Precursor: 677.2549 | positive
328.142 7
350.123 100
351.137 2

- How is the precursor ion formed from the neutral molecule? [2M+Na]+
- Computed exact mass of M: 327.1331
- Write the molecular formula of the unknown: C16H17N5O3
- Which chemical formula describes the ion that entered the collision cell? C32H34N10NaO6+
- Formula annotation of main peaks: 350.123 C16H17N5NaO3+
- rdbe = 11
- Which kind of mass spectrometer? Bruker timsTOF Pro 2
- Collision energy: 20 eV
- CCS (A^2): 249.3
